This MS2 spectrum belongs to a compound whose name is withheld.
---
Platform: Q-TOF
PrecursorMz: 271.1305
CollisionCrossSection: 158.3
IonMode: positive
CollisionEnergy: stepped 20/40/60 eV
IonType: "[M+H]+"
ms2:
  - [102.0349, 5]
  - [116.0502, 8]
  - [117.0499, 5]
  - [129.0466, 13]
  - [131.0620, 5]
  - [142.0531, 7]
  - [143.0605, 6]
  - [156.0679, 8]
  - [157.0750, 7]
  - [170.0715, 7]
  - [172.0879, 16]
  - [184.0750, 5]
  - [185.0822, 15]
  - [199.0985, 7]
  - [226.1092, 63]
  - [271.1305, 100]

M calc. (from [M+H]+): 271.1305 - 1.0073 = 270.1232 Da
At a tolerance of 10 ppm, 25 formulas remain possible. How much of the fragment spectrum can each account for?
C13H14N6O +1.2 ppm, 97%
C10H15FN6O2 -3.1 ppm, 65%
C11H19N4O2P -5.0 ppm, 61%
C10H20F2N2O2S +6.9 ppm, 60%
C7H19ClN6O3 +9.3 ppm, 58%
We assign C13H14N6O, which fits the MS/MS peaks best (+1.2 ppm; RDBE = 10).
Observed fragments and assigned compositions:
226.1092 C12H12N5+, loss of formamide (or NH3 + CO) (CH3NO)
185.0822 C10H9N4+, loss of C3H6N2O
The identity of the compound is c12ccccc1c(N(C)CC(N)=O)nn1c(C)nnc21, formula C13H14N6O.
